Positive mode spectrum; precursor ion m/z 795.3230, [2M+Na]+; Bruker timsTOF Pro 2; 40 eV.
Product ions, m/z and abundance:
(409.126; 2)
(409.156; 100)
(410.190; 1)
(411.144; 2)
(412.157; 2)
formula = C21H26N2O3S
precursor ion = C42H52N4NaO6S2+
